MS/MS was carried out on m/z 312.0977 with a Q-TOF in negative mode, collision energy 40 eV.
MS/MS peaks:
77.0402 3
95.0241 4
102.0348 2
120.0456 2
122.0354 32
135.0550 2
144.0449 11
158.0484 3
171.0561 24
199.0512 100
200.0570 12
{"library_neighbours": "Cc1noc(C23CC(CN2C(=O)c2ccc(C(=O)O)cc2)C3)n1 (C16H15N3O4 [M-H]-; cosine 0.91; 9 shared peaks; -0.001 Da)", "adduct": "[M-H]-", "formula": "C16H15N3O4", "precursor_ion": "C16H14N3O4-", "smiles": "Cc1noc(C23CC(CN2C(=O)c2cccc(C(=O)O)c2)C3)n1", "name": "3-[1-(3-methyl-1,2,4-oxadiazol-5-yl)-2-azabicyclo[2.1.1]hexane-2-carbonyl]benzoic acid"}
